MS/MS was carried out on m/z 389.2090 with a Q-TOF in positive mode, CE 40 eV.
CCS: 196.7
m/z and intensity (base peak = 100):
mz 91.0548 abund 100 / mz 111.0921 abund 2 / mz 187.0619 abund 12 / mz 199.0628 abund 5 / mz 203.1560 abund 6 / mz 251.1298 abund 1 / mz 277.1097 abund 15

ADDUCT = [M+H]+
NEUTRAL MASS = 388.2012
PRECURSOR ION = C22H25N6O+
FRAGMENTS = 203.1560 C13H19N2+, 199.0628 C10H7N4O+, 187.0619 C9H7N4O+, 91.0548 C7H7+
DIAGNOSTIC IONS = 91.0548 = benzyl/tropylium
FORMULA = C22H24N6O
RDBE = 14
GROUPS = tertiary amine, urea, benzene ring, pyridine, pyrrolidine, pyrazole
SMILES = O=C(Nc1ccc(-n2cccn2)nc1)N1CC2CN(Cc3ccccc3)CC2C1
